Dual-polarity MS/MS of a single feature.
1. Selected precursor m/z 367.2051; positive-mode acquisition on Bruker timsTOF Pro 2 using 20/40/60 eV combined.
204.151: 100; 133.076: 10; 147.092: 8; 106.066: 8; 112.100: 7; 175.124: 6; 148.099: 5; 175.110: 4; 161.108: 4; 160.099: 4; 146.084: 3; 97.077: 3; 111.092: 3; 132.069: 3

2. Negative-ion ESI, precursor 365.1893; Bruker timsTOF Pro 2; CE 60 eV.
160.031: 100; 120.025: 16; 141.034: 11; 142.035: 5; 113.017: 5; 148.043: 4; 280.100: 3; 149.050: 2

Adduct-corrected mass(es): 366.1978 from 367.2051 as [M+H]+; 366.1966 from 365.1893 as [M-H]-.
FORMULA	C20H23FN6
FRAGMENTS	from the [M+H]+ precursor, 204.151 C12H18N3+; 175.124 C11H15N2+; 147.092 C9H11N2+; 133.076 C8H9N2+; 112.100 C6H12N2+
SMILES	c1cc(CNc2ncnc3c(F)cccc23)cnc1N1CCN(CC)CC1
NAME	N-{[6-(4-ethylpiperazin-1-yl)pyridin-3-yl]methyl}-8-fluoroquinazolin-4-amine
